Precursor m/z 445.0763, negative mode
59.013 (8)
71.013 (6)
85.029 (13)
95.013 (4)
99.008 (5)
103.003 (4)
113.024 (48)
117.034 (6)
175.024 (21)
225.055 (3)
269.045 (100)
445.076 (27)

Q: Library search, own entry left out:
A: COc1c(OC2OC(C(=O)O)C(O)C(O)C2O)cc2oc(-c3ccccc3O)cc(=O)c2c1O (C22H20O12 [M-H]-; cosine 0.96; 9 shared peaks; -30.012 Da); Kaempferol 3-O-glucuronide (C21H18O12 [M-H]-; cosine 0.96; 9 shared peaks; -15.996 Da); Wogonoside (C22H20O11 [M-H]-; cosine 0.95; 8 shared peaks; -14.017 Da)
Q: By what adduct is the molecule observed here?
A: [M-H]-
Q: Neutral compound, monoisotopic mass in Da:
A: 446.0849
Q: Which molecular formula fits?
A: C21H18O11
Q: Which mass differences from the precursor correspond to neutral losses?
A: C6H8O6 (an anhydro-hexuronic acid) to 269.045
Q: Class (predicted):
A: Flavonoid glycosides
Q: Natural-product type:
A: Shikimates and Phenylpropanoids > Flavonoids > Flavones
Q: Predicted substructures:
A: carboxylic acid, phenol, alcohol, glycoside, benzene ring
Q: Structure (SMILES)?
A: c1c(-c2ccc(O)cc2)oc2cc(OC3OC(C(=O)O)C(O)C(O)C3O)cc(O)c2c1=O
Q: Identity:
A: apigenin-7-O-glucuronide
Q: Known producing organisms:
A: Tanacetum parthenium, Scutellaria baicalensis and 61 more
Q: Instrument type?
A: Orbitrap ID-X
Q: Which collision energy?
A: merged NCE 15/20/30/60
